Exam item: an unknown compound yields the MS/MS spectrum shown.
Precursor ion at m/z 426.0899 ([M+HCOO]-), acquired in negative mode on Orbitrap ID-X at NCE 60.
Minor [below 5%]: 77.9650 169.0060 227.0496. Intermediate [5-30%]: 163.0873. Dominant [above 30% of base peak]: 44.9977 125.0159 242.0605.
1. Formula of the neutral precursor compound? C17H20ClN3O3S
2. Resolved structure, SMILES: CN1CCCn2cc(S(=O)(=O)NCCc3ccc(Cl)cc3)cc2C1=O
3. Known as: N-[2-(4-CHLOROPHENYL)ETHYL]-2-METHYL-1-OXO-1H,2H,3H,4H,5H-PYRROLO[1,2-A][1,4]DIAZEPINE-8-SULFONAMIDE
